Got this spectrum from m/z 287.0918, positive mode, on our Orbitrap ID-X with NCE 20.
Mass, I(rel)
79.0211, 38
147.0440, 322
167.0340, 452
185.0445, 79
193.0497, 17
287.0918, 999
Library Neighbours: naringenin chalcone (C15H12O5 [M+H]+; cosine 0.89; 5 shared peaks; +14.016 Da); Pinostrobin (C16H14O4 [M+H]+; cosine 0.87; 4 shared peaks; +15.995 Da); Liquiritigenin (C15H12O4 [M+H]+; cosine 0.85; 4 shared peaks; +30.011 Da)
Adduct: [M+H]+
Candidate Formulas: C12H10F4N4 (+1.3 ppm), C9H20ClN2O4P (-1.4 ppm), C16H14O5 (+1.4 ppm), C10H20Cl2N2O3 (-2.0 ppm), C8H18N2O7S (+3.7 ppm); 18 CHNOPSFCl formulas within 5 ppm
Formula: C16H14O5
Fragments: 167.0340 C8H7O4+; 147.0440 C9H7O2+
Np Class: Shikimates and Phenylpropanoids / Flavonoids
Smiles: c1cc(C2CC(=O)c3c(O)cc(OC)cc3O2)ccc1O
Name: Sakuranetin
Reported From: Piper crassinervium, Populus tremuloides, among others
